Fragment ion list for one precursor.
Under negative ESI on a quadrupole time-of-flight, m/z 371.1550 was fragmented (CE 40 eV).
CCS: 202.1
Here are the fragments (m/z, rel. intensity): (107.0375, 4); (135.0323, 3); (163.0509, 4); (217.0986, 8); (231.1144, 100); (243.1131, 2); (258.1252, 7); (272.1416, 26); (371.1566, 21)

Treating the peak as [M-H]- leaves a neutral of 371.1550 + 1.0073 = 372.1623 Da.
82 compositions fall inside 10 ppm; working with C19H24N4O2S (+0.8 ppm; RDBE 10).
MS2 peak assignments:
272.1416 C15H18N3O2-, loss of C4H5NS
258.1252 C14H16N3O2-, loss of C5H7NS
231.1144 C13H15N2O2-, loss of C6H8N2S
217.0986 C12H13N2O2-, loss of C7H10N2S
163.0509 C8H7N2O2-, loss of C11H16N2S
All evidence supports C19H24N4O2S with the connectivity Cc1cc(=O)[nH]cc1C(=O)N1CCC2(CC1)CC2N(C)Cc1nccs1.
